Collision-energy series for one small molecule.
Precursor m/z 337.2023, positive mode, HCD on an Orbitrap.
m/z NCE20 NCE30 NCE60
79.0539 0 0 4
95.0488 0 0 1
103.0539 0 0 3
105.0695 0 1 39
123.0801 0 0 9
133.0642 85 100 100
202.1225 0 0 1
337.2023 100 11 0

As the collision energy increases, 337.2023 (C20H25N4O+) gives way to 133.0642 (C9H9O+) as the dominant ion.
Question: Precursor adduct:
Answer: [M+H]+
Question: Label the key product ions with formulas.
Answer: 133.0642 C9H9O+, 105.0695 C8H9+
Question: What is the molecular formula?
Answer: C20H24N4O
Question: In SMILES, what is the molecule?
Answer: c1cc(C)cc(C)c1C(=O)N1CCN(c2ccc(C3CC3)nn2)CC1
